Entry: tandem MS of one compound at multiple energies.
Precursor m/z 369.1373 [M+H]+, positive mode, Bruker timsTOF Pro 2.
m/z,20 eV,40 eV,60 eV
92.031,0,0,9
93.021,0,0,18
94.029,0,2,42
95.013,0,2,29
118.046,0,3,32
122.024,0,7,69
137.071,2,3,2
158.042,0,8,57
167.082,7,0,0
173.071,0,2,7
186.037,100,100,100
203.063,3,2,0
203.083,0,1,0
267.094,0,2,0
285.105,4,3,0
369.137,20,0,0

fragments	186.037 C8H6F2NO2+, 158.042 C7H6F2NO+, 122.024 C6H4NO2+, 94.029 C5H4NO+
formula	C16H18F2N4O4
smiles	Cc1noc(C2(NC(=O)c3ccc(OCC(F)F)nc3)CCOCC2)n1
